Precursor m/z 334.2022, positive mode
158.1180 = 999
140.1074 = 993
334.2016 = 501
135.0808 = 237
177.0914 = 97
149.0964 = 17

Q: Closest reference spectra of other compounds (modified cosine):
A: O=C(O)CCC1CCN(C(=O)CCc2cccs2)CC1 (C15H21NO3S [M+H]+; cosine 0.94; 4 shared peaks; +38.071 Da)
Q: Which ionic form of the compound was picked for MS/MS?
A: [M+H]+
Q: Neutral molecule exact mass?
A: 333.1940
Q: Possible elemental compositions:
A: C19H27NO4 (+2.7 ppm), C9H26ClF2N9 (-5.6 ppm), C14H27F4NO3 (+6.7 ppm), C12H24FN7O3 (+7.4 ppm), C15H29FN3O2P (-9.7 ppm); 20 CHNOPSFCl formulas within 10 ppm
Q: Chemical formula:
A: C19H27NO4
Q: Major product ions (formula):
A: 177.0914 C11H13O2+; 158.1180 C8H16NO2+; 140.1074 C8H14NO+; 135.0808 C9H11O+
Q: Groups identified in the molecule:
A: carboxylic acid, amide, methoxy, benzene ring, piperidine
Q: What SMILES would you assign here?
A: COc1cccc(C(C)CC(=O)N2CCCCC2CCC(=O)O)c1
Q: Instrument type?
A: Bruker timsTOF Pro 2
Q: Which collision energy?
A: 20 eV
Q: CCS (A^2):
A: 174.6
